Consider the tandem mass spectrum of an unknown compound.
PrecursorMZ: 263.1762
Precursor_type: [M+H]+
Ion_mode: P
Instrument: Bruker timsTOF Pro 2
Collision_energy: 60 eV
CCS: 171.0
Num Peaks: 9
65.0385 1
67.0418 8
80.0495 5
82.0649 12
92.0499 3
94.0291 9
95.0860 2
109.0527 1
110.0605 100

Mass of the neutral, [M+H]+ basis: 263.1762 - 1.0073 = 262.1689 Da
With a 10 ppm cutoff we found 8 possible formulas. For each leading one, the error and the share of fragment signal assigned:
C8H22N8S +0.4 ppm, 91%
C12H23FN2O3 -1.3 ppm, 15%
C15H22N2O2 +3.0 ppm, 100%
C10H23ClN6 +6.3 ppm, 23%
C8H19FN8O +8.9 ppm, 91%
C15H22N2O2 (+3.0 ppm, RDBE 6) gives the best fit to the product ions.
Given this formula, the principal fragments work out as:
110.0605 C6H8NO+, loss of C9H15NO
94.0291 C5H4NO+, loss of C10H19NO
92.0499 C6H6N+, loss of C9H17NO2
82.0649 C5H8N+, loss of C10H15NO2
80.0495 C5H6N+, loss of C10H17NO2
67.0418 C4H5N+, loss of C11H18NO2
Each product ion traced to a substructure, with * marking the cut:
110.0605 *Oc1ccc(C)nc1
94.0291 *Oc1ccc(*)nc1
92.0499 *c1ccc(C)nc1
80.0495 *c1ccc(*)nc1
Annotated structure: N-(4-methylcyclohexyl)-2-[(6-methylpyridin-3-yl)oxy]acetamide (C15H22N2O2), Cc1ccc(OCC(=O)NC2CCC(C)CC2)cn1
